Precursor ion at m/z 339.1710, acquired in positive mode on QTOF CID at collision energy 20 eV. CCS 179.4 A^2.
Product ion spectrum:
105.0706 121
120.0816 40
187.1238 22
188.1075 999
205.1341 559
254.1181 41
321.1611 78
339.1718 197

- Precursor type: [M+H]+
- Neutral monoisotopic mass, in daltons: 338.1630
- Ion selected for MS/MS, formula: C20H23N2O3+
- What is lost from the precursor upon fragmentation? H2O (water) to 321.1611
- Composition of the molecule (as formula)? C20H22N2O3
- Which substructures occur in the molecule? amide; lactam; phenol; benzene ring
- Molecular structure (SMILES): O=C(Cc1ccccc1O)NCc1ccccc1CN1CCCC1=O
- Name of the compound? 2-(2-hydroxyphenyl)-N-({2-[(2-oxopyrrolidin-1-yl)methyl]phenyl}methyl)acetamide
